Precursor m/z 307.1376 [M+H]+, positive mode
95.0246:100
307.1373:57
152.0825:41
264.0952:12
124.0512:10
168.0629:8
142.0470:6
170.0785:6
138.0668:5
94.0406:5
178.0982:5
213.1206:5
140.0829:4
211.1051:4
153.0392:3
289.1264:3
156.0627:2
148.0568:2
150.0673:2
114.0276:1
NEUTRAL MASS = 306.1292
FORMULA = C15H16F2N4O
GROUPS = amide, aniline nitrogen, benzene ring, pyrazole, aryl fluoride
SMILES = O=C(c1cc[nH]n1)N1CCCN(c2ccc(F)c(F)c2)CC1
INSTRUMENT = Bruker timsTOF Pro 2
COLLISION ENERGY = stepped 20/40/60 eV
CCS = 165.2
